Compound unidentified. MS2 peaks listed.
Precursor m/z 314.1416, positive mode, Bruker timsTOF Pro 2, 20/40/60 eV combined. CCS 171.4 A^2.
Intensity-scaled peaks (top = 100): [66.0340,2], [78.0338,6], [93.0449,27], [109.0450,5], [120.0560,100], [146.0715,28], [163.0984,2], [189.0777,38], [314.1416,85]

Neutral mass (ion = [M+H]+): 314.1416 - 1.0073 = 313.1343 Da.
Neutral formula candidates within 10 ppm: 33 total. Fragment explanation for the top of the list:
C16H16FN5O +1.4 ppm, 100%
C13H17F2N5O2 -2.3 ppm, 100%
C14H21FN3O2P -3.9 ppm, 100%
C15H21ClFN3O -4.5 ppm, 100%
C11H19N7O2S +7.1 ppm, 100%
C16H16FN5O or C13H17F2N5O2? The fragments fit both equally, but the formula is C16H16FN5O (+1.4 ppm, RDBE 11).
MS2 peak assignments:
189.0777 C9H9N4O+, loss of C7H8FN
146.0715 C8H8N3+, loss of C8H9FN2O
120.0560 C6H6N3+, loss of C10H11FN2O
109.0450 C7H6F+, loss of C9H11N5O; fluorobenzyl
Substructures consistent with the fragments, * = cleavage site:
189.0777 *C(=O)NC(C)c1nnc2ccccn12
146.0715 *C(C)c1nnc2ccccn12
120.0560 *c1nnc2ccccn12
109.0450 *Cc1ccc(F)cc1
Annotation: CC(NC(=O)NCc1ccc(F)cc1)c1nnc2ccccn12, C16H16FN5O
